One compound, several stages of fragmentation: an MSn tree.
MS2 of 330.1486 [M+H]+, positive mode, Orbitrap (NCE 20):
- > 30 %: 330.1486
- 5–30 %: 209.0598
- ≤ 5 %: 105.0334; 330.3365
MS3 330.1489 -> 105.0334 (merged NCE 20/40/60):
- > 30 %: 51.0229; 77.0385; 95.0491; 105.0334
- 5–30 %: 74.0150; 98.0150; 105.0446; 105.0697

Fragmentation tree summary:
C22H20NO2+ -(C15H15NO)-> C7H5O+
Predicted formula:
C22H19NO2
Predicted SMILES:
CCc1ccccc1NC(=O)c1ccc(C(=O)c2ccccc2)cc1
